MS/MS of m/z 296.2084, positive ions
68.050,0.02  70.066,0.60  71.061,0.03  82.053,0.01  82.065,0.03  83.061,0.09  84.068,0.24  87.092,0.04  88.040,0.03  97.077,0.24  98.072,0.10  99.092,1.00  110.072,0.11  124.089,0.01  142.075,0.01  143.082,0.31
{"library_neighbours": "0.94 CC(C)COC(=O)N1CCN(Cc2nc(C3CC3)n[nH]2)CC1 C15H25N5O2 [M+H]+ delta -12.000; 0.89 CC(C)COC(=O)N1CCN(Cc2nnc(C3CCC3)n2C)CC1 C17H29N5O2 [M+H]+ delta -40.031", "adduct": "[M+H]+", "formula": "C14H25N5O2", "fragments": "143.082 C6H11N2O2+; 99.092 C5H11N2+; 97.077 C5H9N2+; 84.068 C4H8N2+; 70.066 C4H8N+", "smiles": "CCc1nc(CN2CCN(C(=O)OCC(C)C)CC2)n[nH]1", "instrument": "Bruker timsTOF Pro 2", "collision_energy": "60 eV", "ccs": "179.7"}
